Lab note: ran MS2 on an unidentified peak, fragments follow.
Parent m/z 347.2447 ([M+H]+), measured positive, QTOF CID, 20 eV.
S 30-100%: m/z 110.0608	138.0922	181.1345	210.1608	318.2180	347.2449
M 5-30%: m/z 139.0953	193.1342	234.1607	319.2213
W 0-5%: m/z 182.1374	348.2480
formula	C19H30N4O2
smiles	C1(CNCc2c(CC)noc2CC)CCCOC1c1ccnn1CC
